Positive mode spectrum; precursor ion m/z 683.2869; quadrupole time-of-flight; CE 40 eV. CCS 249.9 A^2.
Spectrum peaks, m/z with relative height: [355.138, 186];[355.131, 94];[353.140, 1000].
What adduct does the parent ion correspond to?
[2M+Na]+
Provide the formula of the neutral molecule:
C19H23ClN2O
